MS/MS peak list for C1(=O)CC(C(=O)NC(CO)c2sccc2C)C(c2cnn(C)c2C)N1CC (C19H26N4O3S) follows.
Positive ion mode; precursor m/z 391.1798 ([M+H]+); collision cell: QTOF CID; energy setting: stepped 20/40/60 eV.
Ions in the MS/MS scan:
| m/z | rel. int. | ion |
|---|---|---|
| 79.055 | 246 |  |
| 112.076 | 229 | C6H10NO+ |
| 113.042 | 373 | C6H9S+ |
| 135.092 | 443 | C8H11N2+ |
| 141.037 | 448 | C7H9OS+ |
| 206.129 | 247 | C11H16N3O+ |
| 208.145 | 275 | C11H18N3O+ |
| 234.124 | 999 | C12H16N3O2+ |
Collision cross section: 193.1
